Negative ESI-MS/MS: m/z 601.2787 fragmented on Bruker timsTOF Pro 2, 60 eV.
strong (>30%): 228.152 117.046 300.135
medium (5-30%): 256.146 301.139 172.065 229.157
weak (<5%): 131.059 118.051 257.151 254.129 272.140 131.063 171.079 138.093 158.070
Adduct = [2M-H]-
Formula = C16H19N3O3
Precursor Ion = C32H37N6O6-
Fragments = 300.135 C16H18N3O3-, 228.152 C14H18N3-, 117.046 C7H5N2-
Smiles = Cc1nc(C(=O)N2CCCC(CCC(=O)O)C2)ccc1C#N
